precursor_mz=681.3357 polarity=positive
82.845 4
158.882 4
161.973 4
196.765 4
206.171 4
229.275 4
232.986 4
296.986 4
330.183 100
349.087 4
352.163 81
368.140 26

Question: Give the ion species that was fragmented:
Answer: [2M+Na]+
Question: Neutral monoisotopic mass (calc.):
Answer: 329.1739
Question: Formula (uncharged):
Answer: C18H23N3O3
Question: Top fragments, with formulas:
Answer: 352.163 C18H23N3NaO3+
Question: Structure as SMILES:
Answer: Cc1nn(CC(=O)N2CCCC(C)C2c2ccc(C)cc2)c(=O)o1
Question: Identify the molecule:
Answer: 5-methyl-3-{2-[3-methyl-2-(4-methylphenyl)piperidin-1-yl]-2-oxoethyl}-2,3-dihydro-1,3,4-oxadiazol-2-one
Question: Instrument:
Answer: Bruker timsTOF Pro 2
Question: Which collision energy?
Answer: 20 eV
Question: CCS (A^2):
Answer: 246.1
